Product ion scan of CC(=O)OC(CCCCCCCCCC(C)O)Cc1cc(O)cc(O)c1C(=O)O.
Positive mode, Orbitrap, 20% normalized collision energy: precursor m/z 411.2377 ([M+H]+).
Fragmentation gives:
| m/z | rel. int. | ion |
|---|---|---|
| 151.148 | 2 | C11H19+ |
| 165.164 | 3 | C12H21+ |
| 167.034 | 9 | C8H7O4+ |
| 207.065 | 3 | C11H11O4+ |
| 287.201 | 2 | C19H27O2+ |
| 289.217 | 2 | C19H29O2+ |
| 297.185 | 4 | C20H25O2+ |
| 315.196 | 28 | C20H27O3+ |
| 333.206 | 100 | C20H29O4+ |
